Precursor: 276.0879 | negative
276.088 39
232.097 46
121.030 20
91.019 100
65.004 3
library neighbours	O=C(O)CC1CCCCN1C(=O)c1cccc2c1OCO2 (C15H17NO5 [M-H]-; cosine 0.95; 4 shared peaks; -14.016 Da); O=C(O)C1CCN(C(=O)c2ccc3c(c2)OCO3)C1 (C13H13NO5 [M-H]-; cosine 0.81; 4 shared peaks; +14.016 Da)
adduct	[M-H]-
neutral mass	277.0950
candidate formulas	C14H15NO5 (+0.6 ppm), C12H20FNOS2 (-6.7 ppm), C18H15NS (+9.6 ppm); 22 CHNOPSFCl formulas within 10 ppm
formula	C14H15NO5
smiles	O=C(O)C1CCCN(C(=O)c2cccc3c2OCO3)C1
instrument	Bruker timsTOF Pro 2
collision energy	20/40/60 eV combined
ccs	162.9
